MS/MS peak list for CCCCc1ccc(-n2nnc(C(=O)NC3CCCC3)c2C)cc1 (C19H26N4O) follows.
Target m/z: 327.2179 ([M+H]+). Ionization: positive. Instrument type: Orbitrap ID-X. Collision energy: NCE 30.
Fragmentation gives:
132.0805  1.00
188.1432  0.97
231.1492  0.73
174.1277  0.58
214.1226  0.56
158.0598  0.49
189.1384  0.31
69.0697  0.30
216.1383  0.21
259.1550  0.18
186.1274  0.18
256.1932  0.15
203.1541  0.13
57.0697  0.13
299.2112  0.08
